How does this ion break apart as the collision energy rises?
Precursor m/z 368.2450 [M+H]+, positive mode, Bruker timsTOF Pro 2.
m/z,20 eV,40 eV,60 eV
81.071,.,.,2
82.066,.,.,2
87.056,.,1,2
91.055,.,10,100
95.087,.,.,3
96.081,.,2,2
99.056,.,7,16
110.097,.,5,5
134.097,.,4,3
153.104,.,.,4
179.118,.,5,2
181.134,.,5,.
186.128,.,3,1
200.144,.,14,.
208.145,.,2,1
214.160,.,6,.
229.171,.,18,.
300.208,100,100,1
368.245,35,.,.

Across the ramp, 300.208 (C18H26N3O+) is the base peak at the low end and 91.055 (C7H7+) at the high end.
1. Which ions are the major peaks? 300.208 C18H26N3O+; 229.171 C15H21N2+; 200.144 C14H18N+; 99.056 C4H7N2O+; 91.055 C7H7+
2. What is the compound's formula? C21H29N5O
3. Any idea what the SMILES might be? O=C(NCCn1ccnc1)N1CCC2(CCCN(Cc3ccccc3)C2)C1
